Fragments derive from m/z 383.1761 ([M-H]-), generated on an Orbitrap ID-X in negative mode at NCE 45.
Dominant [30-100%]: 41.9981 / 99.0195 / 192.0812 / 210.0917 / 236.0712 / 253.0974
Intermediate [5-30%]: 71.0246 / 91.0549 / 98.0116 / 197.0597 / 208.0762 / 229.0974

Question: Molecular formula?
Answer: C25H24N2O2
Question: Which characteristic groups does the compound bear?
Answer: amide, benzene ring
Question: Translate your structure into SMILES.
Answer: O=C(CNC(=O)c1ccc(-c2ccccc2)cc1)NC1CCCc2ccccc21
